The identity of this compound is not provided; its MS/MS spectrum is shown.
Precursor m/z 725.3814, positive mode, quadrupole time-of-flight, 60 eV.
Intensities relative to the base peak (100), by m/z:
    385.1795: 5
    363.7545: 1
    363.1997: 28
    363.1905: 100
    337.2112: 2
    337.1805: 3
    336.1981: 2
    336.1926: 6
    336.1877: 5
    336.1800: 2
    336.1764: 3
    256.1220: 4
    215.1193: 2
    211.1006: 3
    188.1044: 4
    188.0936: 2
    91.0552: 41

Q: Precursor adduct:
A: [2M+H]+
Q: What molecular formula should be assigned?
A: C20H22N6O
Q: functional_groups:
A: lactam; aniline nitrogen; benzene ring; imidazole; pyrimidine
Q: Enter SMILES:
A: n1cnc2c(ncn2C2CC2)c1NCC1CC(=O)N(Cc2ccccc2)C1
